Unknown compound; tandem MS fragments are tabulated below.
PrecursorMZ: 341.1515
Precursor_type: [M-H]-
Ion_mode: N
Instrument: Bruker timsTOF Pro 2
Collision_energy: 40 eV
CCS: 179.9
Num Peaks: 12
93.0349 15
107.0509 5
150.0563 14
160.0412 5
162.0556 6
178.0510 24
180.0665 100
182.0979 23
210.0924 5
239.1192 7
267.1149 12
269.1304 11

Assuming [M-H]-, subtracting the adduct gives 341.1515 + 1.0073 = 342.1588 Da for the neutral.
Against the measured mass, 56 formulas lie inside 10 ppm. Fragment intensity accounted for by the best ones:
C12H22N8O2S +0.4 ppm, 98%
C19H22N2O4 +2.4 ppm, 100%
C13H23N6O3P +5.4 ppm, 100%
C9H21ClF2N10 -5.7 ppm, 95%
Rather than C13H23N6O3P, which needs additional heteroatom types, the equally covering C19H22N2O4 is selected (+2.4 ppm, RDBE 10).
Explained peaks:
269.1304 C16H17N2O2-, loss of C3H4O2
267.1149 C16H15N2O2-, loss of C3H6O2
239.1192 C15H15N2O-, loss of C4H6O3
180.0665 C9H10NO3-, loss of C10H11NO
178.0510 C9H8NO3-, loss of C10H13NO
150.0563 C8H8NO2-, loss of C11H13NO2
93.0349 C6H5O-, loss of C13H16N2O3
Observed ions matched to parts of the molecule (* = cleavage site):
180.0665 *Oc1cccc(C(=O)NCCO)c1
178.0510 *Oc1cccc(C(=O)NCCO)c1
150.0563 *CNC(=O)c1cccc(O*)c1
93.0349 *Oc1cccc(*)c1
Conclusion: N-(2-hydroxyethyl)-3-{1-[(3-methylphenyl)carbamoyl]ethoxy}benzamide, C19H22N2O4, Cc1cccc(NC(=O)C(C)Oc2cccc(C(=O)NCCO)c2)c1.
